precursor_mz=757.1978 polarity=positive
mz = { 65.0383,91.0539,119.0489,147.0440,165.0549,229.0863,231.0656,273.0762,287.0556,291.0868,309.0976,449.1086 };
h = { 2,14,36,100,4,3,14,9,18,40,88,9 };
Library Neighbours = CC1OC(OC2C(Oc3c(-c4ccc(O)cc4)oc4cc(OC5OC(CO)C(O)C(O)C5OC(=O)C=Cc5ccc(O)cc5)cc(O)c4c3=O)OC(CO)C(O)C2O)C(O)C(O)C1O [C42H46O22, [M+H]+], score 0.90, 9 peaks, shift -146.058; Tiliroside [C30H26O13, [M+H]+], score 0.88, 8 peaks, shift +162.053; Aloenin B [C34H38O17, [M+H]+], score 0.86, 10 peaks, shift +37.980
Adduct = [M+H]+
Formula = C36H36O18
Precursor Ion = C36H37O18+
Fragments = 309.0976 C15H17O7+; 291.0868 C15H15O6+; 287.0556 C15H11O6+; 147.0440 C9H7O2+; 119.0489 C8H7O+
Diagnostic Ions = 147.0440 = coumaroyl acylium, 91.0539 = benzyl/tropylium
Np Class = Shikimates and Phenylpropanoids > Flavonoids
Smiles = O=C(C=Cc1ccc(O)cc1)OC1C(Oc2c(-c3ccc(O)cc3)oc3cc(OC4OC(CO)C(O)C(O)C4O)cc(O)c3c2=O)OC(CO)C(O)C1O
Reported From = Ononis vaginalis, Allium victorialis
Instrument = Orbitrap ID-X
Collision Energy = merged NCE 15/20/60
